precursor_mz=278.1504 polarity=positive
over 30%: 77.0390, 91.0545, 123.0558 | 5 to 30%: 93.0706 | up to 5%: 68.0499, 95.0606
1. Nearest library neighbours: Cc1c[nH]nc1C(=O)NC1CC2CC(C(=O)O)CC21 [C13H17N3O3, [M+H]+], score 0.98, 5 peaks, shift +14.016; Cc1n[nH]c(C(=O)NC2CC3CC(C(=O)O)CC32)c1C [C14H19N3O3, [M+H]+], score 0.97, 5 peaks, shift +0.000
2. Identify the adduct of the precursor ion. [M+H]+
3. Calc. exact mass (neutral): 277.1426
4. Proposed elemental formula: C14H19N3O3
5. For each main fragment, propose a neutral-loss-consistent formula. 123.0558 C6H7N2O+; 93.0706 C7H9+; 91.0545 C7H7+; 77.0390 C6H5+
6. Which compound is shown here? rac-(1R,5R,6S)-6-(1,4-dimethyl-1H-pyrazole-3-amido)bicyclo[3.2.0]heptane-3-carboxylic acid
7. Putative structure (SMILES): Cc1cn(C)nc1C(=O)NC1CC2CC(C(=O)O)CC21
8. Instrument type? Bruker timsTOF Pro 2
9. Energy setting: 60 eV
10. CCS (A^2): 164.5
